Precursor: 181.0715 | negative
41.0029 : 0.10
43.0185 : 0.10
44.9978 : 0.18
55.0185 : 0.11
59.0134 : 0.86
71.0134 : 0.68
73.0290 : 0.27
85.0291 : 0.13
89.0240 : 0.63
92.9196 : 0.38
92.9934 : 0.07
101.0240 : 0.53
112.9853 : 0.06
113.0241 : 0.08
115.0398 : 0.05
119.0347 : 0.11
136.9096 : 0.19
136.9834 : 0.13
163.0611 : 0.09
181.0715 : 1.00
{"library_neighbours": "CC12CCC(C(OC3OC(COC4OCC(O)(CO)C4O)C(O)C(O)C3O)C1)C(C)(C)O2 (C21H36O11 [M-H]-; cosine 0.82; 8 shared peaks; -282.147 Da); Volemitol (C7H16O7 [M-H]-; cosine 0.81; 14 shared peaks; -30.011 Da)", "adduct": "[M-H]-", "formula": "C6H14O6", "class": "Organooxygen compounds / Carbohydrates and carbohydrate conjugates", "np_class": "Carbohydrates > Saccharides", "groups": "alcohol", "smiles": "OCC(O)C(O)C(O)C(O)CO", "instrument": "Orbitrap ID-X", "collision_energy": "NCE 20/30/60 merged"}
